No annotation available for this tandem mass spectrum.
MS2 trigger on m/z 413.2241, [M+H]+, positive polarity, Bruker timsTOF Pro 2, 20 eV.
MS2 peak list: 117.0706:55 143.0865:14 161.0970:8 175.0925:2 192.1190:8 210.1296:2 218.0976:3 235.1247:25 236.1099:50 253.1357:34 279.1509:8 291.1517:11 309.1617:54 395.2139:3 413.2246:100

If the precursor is [M+H]+, then M = 413.2241 - 1.0073 = 412.2168 Da.
83 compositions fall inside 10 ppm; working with C24H29FN2O3 (+1.5 ppm; RDBE 11).
Going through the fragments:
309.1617 C16H22FN2O3+, loss of C8H8
291.1517 C16H20FN2O2+, loss of C8H10O
279.1509 C15H20FN2O2+, loss of C9H10O
253.1357 C13H18FN2O2+, loss of C11H12O
236.1099 C13H15FNO2+, loss of C11H15NO
235.1247 C13H16FN2O+, loss of C11H14O2
192.1190 C12H15FN+, loss of C12H15NO3
Which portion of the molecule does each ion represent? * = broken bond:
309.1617 *OCCC(*)NC(=O)N1CCC(O)(Cc2ccc(F)cc2)CC1
253.1357 *NC(=O)N1CCC(O)(Cc2ccc(F)cc2)CC1
236.1099 *C(=O)N1CCC(O)(Cc2ccc(F)cc2)CC1
235.1247 *NC(=O)N1CCC(*)(Cc2ccc(F)cc2)CC1
Answer: 4-[(4-fluorophenyl)methyl]-4-hydroxy-N-(2-phenyloxan-4-yl)piperidine-1-carboxamide; C24H29FN2O3; O=C(NC1CCOC(c2ccccc2)C1)N1CCC(O)(Cc2ccc(F)cc2)CC1
